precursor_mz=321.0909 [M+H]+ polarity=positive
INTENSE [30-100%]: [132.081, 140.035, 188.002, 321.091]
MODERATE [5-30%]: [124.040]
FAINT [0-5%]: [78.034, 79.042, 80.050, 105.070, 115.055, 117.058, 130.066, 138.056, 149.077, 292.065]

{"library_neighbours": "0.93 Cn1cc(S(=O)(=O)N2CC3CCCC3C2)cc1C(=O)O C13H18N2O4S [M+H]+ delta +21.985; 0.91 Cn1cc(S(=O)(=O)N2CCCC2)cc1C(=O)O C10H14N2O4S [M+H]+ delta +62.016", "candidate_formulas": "C15H16N2O4S (+1.7 ppm), C10H14ClF5N4 (+2.8 ppm), C9H19Cl2FN4O3 (+5.6 ppm), C12H18Cl2N4O2 (+9.2 ppm); 78 CHNOPSFCl formulas within 10 ppm", "formula": "C15H16N2O4S", "precursor_ion": "C15H17N2O4S+", "fragments": "188.002 C6H6NO4S+, 132.081 C9H10N+, 130.066 C9H8N+, 124.040 C6H6NO2+, 117.058 C8H7N+, 105.070 C8H9+", "smiles": "Cn1cc(S(=O)(=O)N2CCc3ccccc3C2)cc1C(=O)O", "instrument": "Bruker timsTOF Pro 2", "collision_energy": "stepped 20/40/60 eV", "ccs": "170.9"}
